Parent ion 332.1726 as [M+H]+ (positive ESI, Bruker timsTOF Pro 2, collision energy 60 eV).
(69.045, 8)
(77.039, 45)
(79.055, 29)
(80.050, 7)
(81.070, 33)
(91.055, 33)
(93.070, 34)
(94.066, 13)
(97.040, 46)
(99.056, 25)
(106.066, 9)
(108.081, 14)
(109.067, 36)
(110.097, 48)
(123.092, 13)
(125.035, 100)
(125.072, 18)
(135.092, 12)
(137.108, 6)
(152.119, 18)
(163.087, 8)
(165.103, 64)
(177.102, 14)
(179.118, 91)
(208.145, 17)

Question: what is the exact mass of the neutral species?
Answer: 331.1644
Question: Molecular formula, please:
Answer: C16H21N5O3
Question: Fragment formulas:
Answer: 179.118 C10H15N2O+, 165.103 C9H13N2O+, 125.035 C5H5N2O2+, 110.097 C7H12N+, 97.040 C4H5N2O+
Question: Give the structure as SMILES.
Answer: CCc1nnc(C23CCCC2CN(C(=O)c2c[nH]c(=O)n2C)C3)o1
